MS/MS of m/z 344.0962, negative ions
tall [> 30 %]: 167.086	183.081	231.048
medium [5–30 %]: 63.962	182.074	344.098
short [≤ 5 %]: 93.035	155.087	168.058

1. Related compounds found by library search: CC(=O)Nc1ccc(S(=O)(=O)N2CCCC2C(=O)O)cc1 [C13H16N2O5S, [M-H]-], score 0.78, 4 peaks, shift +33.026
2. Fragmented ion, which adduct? [M-H]-
3. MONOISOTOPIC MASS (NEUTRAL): 345.1035
4. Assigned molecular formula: C18H19NO4S
5. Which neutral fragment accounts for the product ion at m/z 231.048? C5H7NO2
6. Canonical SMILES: Cc1ccc(-c2ccc(S(=O)(=O)N3CCCC3C(=O)O)cc2)cc1
7. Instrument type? Orbitrap ID-X, MSn scans merged into one pseudo-MS2
8. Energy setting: merged NCE 20/30/40/60
